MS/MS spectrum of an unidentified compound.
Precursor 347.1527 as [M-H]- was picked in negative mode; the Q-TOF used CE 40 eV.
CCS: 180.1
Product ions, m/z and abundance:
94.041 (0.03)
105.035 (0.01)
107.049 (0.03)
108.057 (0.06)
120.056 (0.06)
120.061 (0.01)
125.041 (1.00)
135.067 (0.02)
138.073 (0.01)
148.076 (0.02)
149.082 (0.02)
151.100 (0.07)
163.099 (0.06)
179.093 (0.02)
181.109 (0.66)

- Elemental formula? C17H21FN4O3
- Chemical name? 2-(2-fluoro-5-methylphenoxy)-N-methyl-N-{[(2S,3S)-3-(1H-1,2,4-triazol-5-yl)oxolan-2-yl]methyl}acetamide
- Molecular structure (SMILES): Cc1ccc(F)c(OCC(=O)N(C)CC2OCCC2c2ncn[nH]2)c1
